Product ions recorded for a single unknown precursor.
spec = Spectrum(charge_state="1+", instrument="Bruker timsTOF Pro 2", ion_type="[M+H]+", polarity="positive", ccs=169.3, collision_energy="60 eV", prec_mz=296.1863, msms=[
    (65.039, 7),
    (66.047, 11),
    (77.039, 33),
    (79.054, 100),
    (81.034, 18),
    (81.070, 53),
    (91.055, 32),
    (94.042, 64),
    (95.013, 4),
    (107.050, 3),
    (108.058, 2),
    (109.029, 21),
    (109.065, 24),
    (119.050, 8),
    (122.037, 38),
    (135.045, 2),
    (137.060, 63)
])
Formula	C16H25NO4
Smiles	COCC1CN(C(=O)c2ccoc2C(C)C)CC(C)(C)O1
